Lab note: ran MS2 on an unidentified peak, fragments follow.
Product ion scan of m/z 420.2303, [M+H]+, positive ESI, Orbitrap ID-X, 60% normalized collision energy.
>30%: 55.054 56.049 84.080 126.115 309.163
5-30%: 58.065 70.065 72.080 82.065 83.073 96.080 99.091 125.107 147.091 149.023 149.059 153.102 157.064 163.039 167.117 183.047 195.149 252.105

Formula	C22H33N3O3S
Smiles	CCCc1ccc(S(=O)(=O)N2CCCN(C3CCN(CC4CC4)C3=O)CC2)cc1
Name	1-(CYCLOPROPYLMETHYL)-3-[4-(4-PROPYLBENZENESULFONYL)-1,4-DIAZEPAN-1-YL]PYRROLIDIN-2-ONE
